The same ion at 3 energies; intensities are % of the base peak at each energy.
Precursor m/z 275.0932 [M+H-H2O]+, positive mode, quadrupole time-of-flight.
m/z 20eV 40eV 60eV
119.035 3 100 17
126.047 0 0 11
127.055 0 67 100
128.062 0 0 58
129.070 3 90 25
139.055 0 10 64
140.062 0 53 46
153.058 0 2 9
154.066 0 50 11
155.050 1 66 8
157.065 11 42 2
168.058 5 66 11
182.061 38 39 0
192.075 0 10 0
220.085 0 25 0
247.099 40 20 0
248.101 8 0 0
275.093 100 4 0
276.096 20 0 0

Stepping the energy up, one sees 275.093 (C16H11N4O+) lose its lead to 127.055 (C10H7+).
Question: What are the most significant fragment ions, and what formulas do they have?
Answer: 247.099 C15H11N4+; 220.085 C14H10N3+; 182.061 C12H8NO+; 157.065 C11H9O+; 155.050 C11H7O+; 154.066 C11H8N+; 140.062 C11H8+; 139.055 C11H7+
Question: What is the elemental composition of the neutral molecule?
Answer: C16H12N4O2
Question: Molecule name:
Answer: N-(4-cyano-1H-pyrazol-5-yl)-2-(naphthalen-2-yloxy)acetamide
Question: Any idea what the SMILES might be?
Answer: N#Cc1cn[nH]c1NC(=O)COc1ccc2ccccc2c1
